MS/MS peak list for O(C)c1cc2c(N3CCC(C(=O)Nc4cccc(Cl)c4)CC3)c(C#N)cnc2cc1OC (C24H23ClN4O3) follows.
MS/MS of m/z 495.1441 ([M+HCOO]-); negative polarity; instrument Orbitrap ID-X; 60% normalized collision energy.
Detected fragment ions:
213.0533	100
228.0769	35
198.0299	20
126.0108	15
212.0455	6
226.0612	3
184.0507	2
